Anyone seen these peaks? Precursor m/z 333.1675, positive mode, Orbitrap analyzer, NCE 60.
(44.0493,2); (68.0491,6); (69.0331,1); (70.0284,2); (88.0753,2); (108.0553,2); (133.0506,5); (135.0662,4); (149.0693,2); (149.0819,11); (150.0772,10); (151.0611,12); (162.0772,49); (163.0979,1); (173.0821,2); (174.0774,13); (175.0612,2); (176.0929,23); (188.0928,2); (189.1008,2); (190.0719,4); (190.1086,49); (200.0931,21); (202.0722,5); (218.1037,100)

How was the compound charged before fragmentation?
[M+H]+
Neutral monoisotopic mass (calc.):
332.1597
Based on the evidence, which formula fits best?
C15H20N6O3
What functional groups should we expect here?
amide, morpholine, imidazole, pyrimidine
Top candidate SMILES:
Cn1cnc2c(N3CCOC(C(=O)N4CCOCC4)C3)ncnc21
